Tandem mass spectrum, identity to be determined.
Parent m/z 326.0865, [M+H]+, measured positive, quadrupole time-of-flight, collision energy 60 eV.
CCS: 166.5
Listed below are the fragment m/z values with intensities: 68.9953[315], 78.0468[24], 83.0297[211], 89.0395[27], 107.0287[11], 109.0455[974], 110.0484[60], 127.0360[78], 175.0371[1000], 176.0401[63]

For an [M+H]+ ion, the uncharged species has mass 326.0865 - 1.0073 = 325.0792 Da.
69 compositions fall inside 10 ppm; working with C13H10F3N5O2 (+1.7 ppm; RDBE 10).
What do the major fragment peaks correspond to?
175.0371 C8H6F3O+, loss of C5H5N5O
68.9953 CF3+, loss of C12H11N5O2
Fragment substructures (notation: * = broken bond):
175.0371 *Cc1ccc(OC(F)(F)F)cc1
68.9953 *C(F)(F)F
It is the C13H10F3N5O2 compound drawn as Cn1ncc2c(=O)n(Cc3ccc(OC(F)(F)F)cc3)nnc21.
